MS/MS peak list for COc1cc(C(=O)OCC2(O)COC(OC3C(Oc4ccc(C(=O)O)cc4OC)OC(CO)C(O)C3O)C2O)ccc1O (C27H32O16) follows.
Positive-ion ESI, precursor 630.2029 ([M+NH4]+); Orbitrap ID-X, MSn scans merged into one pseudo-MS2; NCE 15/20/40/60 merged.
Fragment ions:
ABUNDANT (30-100%): 97.028 [C5H5O2+] 247.060 [C13H11O5+] 265.071 [C13H13O6+] | LESS ABUNDANT (5-30%): 64.031 [C5H4+] 79.054 [C6H7+] 92.026 [C6H4O+] 103.054 107.049 [C7H7O+] 135.044 [C8H7O2+] 151.039 [C8H7O3+] 163.039 [C9H7O3+] 181.050 [C9H9O4+] 219.065 [C12H11O4+] 283.081 [C13H15O7+] | LOW ABUNDANCE (0-5%): 63.023 [C5H3+] 77.039 [C6H5+] 91.054 [C7H7+] 146.036 [C9H6O2+] 166.026 [C8H6O4+] 191.070 [C11H11O3+]
